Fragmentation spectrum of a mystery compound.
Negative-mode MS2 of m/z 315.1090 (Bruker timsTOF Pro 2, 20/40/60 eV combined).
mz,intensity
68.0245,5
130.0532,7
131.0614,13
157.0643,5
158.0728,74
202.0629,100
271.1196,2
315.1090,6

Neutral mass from [M-H]-: 315.1090 + 1.0073 = 316.1163 Da.
Mass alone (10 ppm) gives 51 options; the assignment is C15H16N4O4, error -2.8 ppm, RDBE 10.
Annotated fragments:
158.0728 C9H8N3-, loss of C6H7NO4
68.0245 C2H2N3-, loss of C13H13NO4
Bond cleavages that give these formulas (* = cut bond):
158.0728 *c1ccc(-n2cncn2)cc1C
68.0245 *n1cncn1
The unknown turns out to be 4-[2-methyl-4-(1H-1,2,4-triazol-1-yl)benzoyl]morpholine-3-carboxylic acid; its formula is C15H16N4O4 and its SMILES is C(=O)(c1ccc(-n2cncn2)cc1C)N1CCOCC1C(=O)O.
